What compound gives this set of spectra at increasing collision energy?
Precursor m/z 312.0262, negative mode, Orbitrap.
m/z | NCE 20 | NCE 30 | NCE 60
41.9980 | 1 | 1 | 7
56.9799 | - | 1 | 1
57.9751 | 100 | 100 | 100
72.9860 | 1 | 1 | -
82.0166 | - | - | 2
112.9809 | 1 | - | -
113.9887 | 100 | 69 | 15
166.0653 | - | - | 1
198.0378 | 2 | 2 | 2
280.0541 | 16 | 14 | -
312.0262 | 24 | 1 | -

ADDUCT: [M-H]-
FORMULA: C15H11N3OS2
SMILES: S=c1[nH]nc(CN2c3ccccc3Sc3ccccc32)o1
